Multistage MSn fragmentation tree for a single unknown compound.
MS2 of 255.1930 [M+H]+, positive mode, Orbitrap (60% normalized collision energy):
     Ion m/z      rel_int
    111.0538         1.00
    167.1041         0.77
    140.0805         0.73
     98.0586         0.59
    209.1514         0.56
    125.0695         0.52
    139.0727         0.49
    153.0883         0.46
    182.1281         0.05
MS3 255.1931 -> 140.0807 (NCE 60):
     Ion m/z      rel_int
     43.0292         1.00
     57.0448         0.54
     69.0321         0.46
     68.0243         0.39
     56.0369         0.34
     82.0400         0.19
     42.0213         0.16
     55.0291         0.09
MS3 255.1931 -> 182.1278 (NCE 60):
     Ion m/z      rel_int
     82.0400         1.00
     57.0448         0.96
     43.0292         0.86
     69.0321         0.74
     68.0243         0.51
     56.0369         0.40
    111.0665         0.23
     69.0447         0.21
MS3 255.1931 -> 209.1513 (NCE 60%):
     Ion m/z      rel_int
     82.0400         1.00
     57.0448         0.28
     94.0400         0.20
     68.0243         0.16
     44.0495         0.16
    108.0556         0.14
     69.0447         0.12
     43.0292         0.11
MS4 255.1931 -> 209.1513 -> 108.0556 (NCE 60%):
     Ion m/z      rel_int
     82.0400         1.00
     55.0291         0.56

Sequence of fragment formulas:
C11H23N6O+ -(C7H15O)-> C4H8N6+
C11H23N6O+ -(C2H6O)-> C9H17N6+
Q: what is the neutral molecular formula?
C11H22N6O
Best-matching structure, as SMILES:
c1(NCCC)nc(NCCC)nc(N(C)OC)n1
